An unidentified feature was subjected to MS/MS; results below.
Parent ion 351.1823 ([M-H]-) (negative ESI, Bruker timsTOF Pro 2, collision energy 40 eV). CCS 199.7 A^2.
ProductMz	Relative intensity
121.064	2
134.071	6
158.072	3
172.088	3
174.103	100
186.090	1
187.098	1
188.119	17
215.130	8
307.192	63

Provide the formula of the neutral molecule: C20H24N4O2. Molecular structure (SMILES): O=C(O)c1cccc(CN2CC(c3nc(C4CC4)n[nH]3)C(C3CC3)C2)c1.
